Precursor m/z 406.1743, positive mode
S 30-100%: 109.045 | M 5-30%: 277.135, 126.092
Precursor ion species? [M+H]+
Monoisotopic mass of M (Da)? 405.1664
Formula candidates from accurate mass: C21H22F3N3O2 (+1.5 ppm), C13H29F2N5O3S2 (-2.4 ppm), C19H27N5OS2 (+3.3 ppm), C20H28N3O2PS (+7.5 ppm); 117 CHNOPSFCl formulas within 10 ppm
Which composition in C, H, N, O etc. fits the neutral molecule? C21H22F3N3O2
Which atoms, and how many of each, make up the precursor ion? C21H23F3N3O2+
Which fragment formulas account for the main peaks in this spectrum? 277.135 C15H18FN2O2+, 126.092 C7H12NO+, 109.045 C7H6F+
Which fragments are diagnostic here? 109.045 = fluorobenzyl
Compound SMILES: C(C(=O)NCc1ccc(F)cc1)C1CCCN(C(=O)Nc2ccc(F)c(F)c2)C1
Instrument: Bruker timsTOF Pro 2
Energy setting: 40 eV
Collision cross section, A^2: 201.6
